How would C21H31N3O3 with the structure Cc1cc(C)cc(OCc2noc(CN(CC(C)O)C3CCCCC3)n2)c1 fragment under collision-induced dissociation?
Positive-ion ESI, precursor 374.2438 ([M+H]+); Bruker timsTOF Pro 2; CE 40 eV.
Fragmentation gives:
dominant [> 30 %]	170.1551 [C10H20NO+] 88.0764 [C4H10NO+]
intermediate [5–30 %]	83.0861 [C6H11+]
minor [≤ 5 %]	70.0662 [C4H8N+]
